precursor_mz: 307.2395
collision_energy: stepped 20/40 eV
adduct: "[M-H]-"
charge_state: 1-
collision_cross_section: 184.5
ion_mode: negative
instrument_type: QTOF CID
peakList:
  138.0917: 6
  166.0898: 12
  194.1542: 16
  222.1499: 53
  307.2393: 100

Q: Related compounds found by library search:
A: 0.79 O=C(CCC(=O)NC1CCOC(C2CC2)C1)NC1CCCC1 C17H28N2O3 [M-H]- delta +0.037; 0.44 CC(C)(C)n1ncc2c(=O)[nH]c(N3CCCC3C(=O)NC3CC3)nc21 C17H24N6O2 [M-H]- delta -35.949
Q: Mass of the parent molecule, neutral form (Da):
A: 308.2464
Q: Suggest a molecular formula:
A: C18H32N2O2
Q: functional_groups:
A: amide
Q: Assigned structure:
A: C1CCCCC1CCCNC(=O)CCC(=O)NC1CCCC1
